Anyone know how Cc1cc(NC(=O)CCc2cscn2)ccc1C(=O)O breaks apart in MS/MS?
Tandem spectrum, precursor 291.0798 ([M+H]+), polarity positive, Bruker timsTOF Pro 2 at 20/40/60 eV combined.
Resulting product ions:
# MZ;INTENSITY;annotation
70.9958;0.026;
85.0112;0.153;
98.0065;0.147;C4H4NS+
112.0221;0.671;C5H6NS+
140.0169;1.000;C6H6NOS+
273.0701;0.022;C14H13N2O2S+
291.0800;0.024;C14H15N2O3S+
Collision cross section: 172.3
